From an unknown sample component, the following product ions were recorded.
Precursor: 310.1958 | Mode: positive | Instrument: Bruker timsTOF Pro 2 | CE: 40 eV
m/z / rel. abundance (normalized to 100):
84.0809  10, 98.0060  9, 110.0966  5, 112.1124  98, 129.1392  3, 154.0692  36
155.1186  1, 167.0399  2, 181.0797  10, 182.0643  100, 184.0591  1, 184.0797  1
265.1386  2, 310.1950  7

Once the [M+H]+ adduct is accounted for, M = 310.1958 - 1.0073 = 309.1885 Da.
17 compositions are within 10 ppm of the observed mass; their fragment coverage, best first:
C16H27N3OS +3.4 ppm, 99%
C13H25F2N3O3 +6.9 ppm, 99%
C9H24FN9S +8.4 ppm, 95%
Fragments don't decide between C16H27N3OS and C13H25F2N3O3 here. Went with C16H27N3OS (+3.4 ppm, RDBE 5).
MS2 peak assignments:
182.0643 C9H12NOS+, loss of C7H16N2
181.0797 C9H13N2S+, loss of C7H15NO
154.0692 C8H12NS+, loss of C8H16N2O
112.1124 C7H14N+, loss of C9H14N2OS
84.0809 C5H10N+, loss of C11H18N2OS; tetrahydropyridinium (piperidine type)
Likely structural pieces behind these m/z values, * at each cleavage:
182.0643 *C(=O)Cc1csc(C(C)(C)C)n1
154.0692 *Cc1csc(C(C)(C)C)n1
112.1124 *C1CCN(CC)CC1
Note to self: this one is CCN1CCC(NC(=O)Cc2csc(C(C)(C)C)n2)CC1, C16H27N3OS.
